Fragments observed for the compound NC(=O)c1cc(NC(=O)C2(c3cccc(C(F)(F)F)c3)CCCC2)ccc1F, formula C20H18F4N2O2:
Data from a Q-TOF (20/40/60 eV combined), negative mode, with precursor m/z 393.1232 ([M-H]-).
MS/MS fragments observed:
(393.1234,100) "C20H17F4N2O2-", (213.0898,78) "C12H12F3-", (211.0738,11) "C12H10F3-", (193.0837,5) "C12H11F2-", (185.0578,6) "C10H8F3-", (179.0260,19) "C8H4FN2O2-"
